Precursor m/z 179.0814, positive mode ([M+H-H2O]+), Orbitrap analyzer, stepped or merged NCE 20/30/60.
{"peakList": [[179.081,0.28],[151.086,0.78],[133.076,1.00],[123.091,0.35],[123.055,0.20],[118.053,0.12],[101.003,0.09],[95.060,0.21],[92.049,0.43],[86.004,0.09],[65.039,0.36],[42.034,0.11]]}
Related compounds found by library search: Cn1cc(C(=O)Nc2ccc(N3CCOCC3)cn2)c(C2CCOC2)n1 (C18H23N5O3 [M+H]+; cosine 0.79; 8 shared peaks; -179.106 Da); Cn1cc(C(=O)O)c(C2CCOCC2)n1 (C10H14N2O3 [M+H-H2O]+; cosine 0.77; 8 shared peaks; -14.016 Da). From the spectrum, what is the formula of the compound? C9H12N2O3. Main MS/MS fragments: 151.086 C8H11N2O+, 133.076 C8H9N2+, 123.091 C7H11N2+, 95.060 C5H7N2+, 92.049 C6H6N+. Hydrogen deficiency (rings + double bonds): 5. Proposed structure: Cn1cc(C(=O)O)c(C2CCOC2)n1.
